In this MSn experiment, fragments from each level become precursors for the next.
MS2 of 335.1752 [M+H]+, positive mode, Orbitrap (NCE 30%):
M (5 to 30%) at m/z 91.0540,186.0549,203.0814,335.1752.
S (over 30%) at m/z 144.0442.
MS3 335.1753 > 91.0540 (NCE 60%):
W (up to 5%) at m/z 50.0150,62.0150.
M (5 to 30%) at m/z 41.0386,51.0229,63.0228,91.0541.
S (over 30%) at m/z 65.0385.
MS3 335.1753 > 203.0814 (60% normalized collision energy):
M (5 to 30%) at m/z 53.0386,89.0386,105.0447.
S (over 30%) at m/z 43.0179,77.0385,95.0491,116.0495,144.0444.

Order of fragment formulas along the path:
C21H23N2O2+ -(C14H16N2O2)-> C7H7+
C21H23N2O2+ -(C10H12)-> C11H11N2O2+
Question: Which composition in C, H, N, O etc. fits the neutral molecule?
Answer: C21H22N2O2
Question: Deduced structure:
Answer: Cc1onc(-c2ccccc2)c1C(=O)NC(C)CCc1ccccc1
